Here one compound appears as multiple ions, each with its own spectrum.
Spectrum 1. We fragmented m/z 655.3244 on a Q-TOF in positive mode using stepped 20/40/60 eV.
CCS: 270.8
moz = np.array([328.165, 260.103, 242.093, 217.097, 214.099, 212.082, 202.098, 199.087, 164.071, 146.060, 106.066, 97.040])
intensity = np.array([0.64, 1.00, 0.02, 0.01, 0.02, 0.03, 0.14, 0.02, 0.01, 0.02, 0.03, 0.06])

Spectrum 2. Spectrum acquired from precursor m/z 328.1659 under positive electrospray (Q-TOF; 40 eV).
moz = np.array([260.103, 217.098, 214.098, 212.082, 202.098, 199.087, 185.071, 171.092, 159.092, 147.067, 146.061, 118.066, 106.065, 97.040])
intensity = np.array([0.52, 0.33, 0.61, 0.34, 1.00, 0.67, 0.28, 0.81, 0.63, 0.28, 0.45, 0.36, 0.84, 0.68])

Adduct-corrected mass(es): 327.1586 from 655.3244 as [2M+H]+; 327.1586 from 328.1659 as [M+H]+.
Q: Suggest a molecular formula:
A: C18H21N3O3
Q: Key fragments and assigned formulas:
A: from the [2M+H]+ precursor, 328.165 C18H22N3O3+; 260.103 C13H14N3O3+; 202.098 C11H12N3O+; 106.066 C7H8N+; 97.040 C4H5N2O+
Q: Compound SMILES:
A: Cc1cc(Oc2ncccn2)ccc1NC(=O)COC1CCCC1
